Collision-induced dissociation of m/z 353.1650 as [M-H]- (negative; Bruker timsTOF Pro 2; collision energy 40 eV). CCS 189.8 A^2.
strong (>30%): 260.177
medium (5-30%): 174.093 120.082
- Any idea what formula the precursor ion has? C16H25N4O3S-
- Main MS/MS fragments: 260.177 C15H22N3O-; 174.093 C11H12NO-; 120.082 C8H10N-
- State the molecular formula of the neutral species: C16H26N4O3S
- Which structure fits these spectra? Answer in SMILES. O=S(=O)(NC)N1CCN(C(C)C(=O)Nc2ccc(CC)cc2)CC1
